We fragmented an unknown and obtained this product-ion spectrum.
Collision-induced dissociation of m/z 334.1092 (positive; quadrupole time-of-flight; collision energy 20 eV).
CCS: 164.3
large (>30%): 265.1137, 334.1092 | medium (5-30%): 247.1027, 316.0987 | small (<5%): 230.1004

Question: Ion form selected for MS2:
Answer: [M+H]+
Question: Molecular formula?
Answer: C15H18F3NO2S
Question: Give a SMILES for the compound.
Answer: O=S(c1ccccc1N1CC2CCC(O)CC2C1)C(F)(F)F
